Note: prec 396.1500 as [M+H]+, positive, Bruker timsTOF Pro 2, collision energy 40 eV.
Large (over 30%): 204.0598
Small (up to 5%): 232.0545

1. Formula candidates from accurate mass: C20H21N5O2S (+2.9 ppm), C15H24F6NO2P (-5.5 ppm), C13H22FN5O8 (-6.4 ppm); 129 CHNOPSFCl formulas within 10 ppm
2. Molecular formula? C20H21N5O2S
3. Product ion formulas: 204.0598 C10H10N3S+
4. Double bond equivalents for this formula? 13
5. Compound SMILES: CC(=O)Nc1ccc(C)c(NC(=O)C2CCCN2c2ncnc3sccc23)c1
